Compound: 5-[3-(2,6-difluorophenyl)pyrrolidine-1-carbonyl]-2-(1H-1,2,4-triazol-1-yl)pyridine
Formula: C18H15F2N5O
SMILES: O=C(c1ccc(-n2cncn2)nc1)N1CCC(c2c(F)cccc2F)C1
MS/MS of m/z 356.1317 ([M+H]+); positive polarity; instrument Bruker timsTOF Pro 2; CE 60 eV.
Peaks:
idx m/z Relative Ion
1 68.0141 0.04 C3H2NO+
2 78.0348 0.18
3 91.0298 0.02
4 95.0246 0.08
5 106.0294 0.10 C6H4NO+
6 118.0408 0.03
7 119.0487 0.02
8 120.0562 0.04
9 127.0361 1.00 C7H5F2+
10 133.0448 0.02 C9H6F+
11 139.0359 0.04 C8H5F2+
12 146.0359 0.02
13 147.0611 0.04
14 148.0512 0.21
15 153.0515 0.04 C9H7F2+
16 165.0516 0.03 C10H7F2+
17 167.0674 0.29 C10H9F2+
18 182.0783 0.12 C10H10F2N+
CCS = 193.9
